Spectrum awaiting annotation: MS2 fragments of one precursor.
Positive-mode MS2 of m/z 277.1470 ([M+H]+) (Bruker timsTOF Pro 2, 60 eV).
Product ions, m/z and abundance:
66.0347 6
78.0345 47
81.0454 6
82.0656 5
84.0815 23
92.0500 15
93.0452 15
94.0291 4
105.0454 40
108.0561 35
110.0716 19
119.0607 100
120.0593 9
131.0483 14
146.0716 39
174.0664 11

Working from [M+H]+: M = 277.1470 - 1.0073 = 276.1397 Da.
Mass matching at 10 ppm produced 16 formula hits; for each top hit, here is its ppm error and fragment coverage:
C14H17FN4O +3.9 ppm, 100%
C14H20N4S -4.1 ppm, 97%
C17H16N4 +8.1 ppm, 95%
C7H14F2N10 +9.5 ppm, 98%
Fragment-based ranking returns C14H17FN4O; error = +3.9 ppm, RDBE = 8.
Key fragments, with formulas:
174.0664 C9H8N3O+, loss of C5H10FN
146.0716 C8H8N3+, loss of C6H10FNO
94.0291 C5H4NO+, loss of C9H14FN3
92.0500 C6H6N+, loss of C8H12FN3O
84.0815 C5H10N+, loss of C9H8FN3O
82.0656 C5H8N+, loss of C9H10FN3O
Annotated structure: 1-{2,7-dimethylpyrazolo[1,5-a]pyrimidine-6-carbonyl}-3-fluoro-3-methylpyrrolidine (C14H17FN4O), Cc1cc2ncc(C(=O)N3CCC(C)(F)C3)c(C)n2n1
